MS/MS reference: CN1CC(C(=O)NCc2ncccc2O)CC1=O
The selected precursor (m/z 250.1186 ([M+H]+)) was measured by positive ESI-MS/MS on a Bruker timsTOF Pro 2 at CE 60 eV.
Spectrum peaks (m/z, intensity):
133.054:25[C8H7NO+] 125.070:99[C6H9N2O+] 108.045:890[C6H6NO+] 98.061:332[C5H8NO+] 96.045:58[C5H6NO+] 83.037:20[C4H5NO+] 80.050:999[C5H6N+] 70.066:23[C4H8N+]
CCS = 156.5
